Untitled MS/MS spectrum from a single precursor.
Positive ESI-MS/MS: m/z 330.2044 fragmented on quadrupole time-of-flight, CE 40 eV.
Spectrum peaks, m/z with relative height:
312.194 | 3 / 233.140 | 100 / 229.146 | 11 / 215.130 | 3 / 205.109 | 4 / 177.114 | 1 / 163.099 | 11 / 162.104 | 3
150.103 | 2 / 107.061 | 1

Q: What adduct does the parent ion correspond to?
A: [M+H]+
Q: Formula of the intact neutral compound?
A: C16H23N7O
Q: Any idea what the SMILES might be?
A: Cn1cnnc1CC1(O)CCCN(c2cc(NC3CC3)ncn2)C1
